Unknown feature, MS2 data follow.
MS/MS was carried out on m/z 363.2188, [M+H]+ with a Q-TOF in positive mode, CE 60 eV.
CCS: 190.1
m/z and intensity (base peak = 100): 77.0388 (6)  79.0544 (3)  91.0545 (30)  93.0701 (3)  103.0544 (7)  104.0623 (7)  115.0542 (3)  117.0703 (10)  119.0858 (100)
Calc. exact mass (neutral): 362.2107
The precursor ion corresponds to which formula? C22H27N4O+
Top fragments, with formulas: 119.0858 C9H11+, 117.0703 C9H9+, 115.0542 C9H7+, 104.0623 C8H8+, 103.0544 C8H7+, 93.0701 C7H9+, 91.0545 C7H7+, 77.0388 C6H5+
The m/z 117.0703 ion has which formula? C9H9+
If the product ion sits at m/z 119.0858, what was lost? C13H16N4O
Notable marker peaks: 91.0545 = benzyl/tropylium, 77.0388 = phenyl
Which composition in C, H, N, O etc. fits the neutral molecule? C22H26N4O
Ring/double-bond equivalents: 12
Groups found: tertiary amine, benzene ring, piperazine, pyrimidine
Putative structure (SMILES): Cc1ccc(C)c(CN2CCN(Cc3nc4ccccc4c(=O)[nH]3)CC2)c1
